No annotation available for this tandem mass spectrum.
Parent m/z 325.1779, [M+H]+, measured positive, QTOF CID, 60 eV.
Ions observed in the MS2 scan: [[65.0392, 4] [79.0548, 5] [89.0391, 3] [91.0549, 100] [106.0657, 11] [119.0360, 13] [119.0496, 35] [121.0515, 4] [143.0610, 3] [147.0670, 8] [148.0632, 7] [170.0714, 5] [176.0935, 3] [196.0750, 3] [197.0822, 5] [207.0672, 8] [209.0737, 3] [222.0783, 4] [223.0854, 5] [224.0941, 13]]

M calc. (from [M+H]+): 325.1779 - 1.0073 = 324.1706 Da
There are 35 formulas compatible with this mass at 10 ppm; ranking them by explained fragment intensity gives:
C17H20N6O +2.4 ppm, 100%
C16H24N2O5 +6.5 ppm, 94%
C15H25N4O2P -2.7 ppm, 89%
C16H25ClN4O -3.3 ppm, 88%
Formula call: C17H20N6O | +2.4 ppm | RDBE 11
Formulas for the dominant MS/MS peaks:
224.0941 C12H10N5+, loss of C5H11NO
207.0672 C12H7N4+, loss of C5H14N2O
148.0632 C6H6N5+, loss of C11H15NO
147.0670 C7H7N4+, loss of C10H14N2O
119.0496 C8H7O+, loss of C9H14N6
119.0360 C5H3N4+, loss of C12H18N2O
106.0657 C7H8N+, loss of C10H13N5O
91.0549 C7H7+, loss of C10H14N6O; benzyl/tropylium
79.0548 C6H7+, loss of C11H14N6O
Which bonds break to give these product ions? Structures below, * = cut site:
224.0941 *c1cccc(CNc2ncnc3c2ncn3*)c1
147.0670 *c1ncnc2c1ncn2CC
119.0496 *Cc1cccc(C(*)=O)c1
119.0360 *c1ncnc2c1ncn2*
ID: CCn1cnc2c(NCc3cccc(C(=O)N(C)C)c3)ncnc21  FORMULA: C17H20N6O
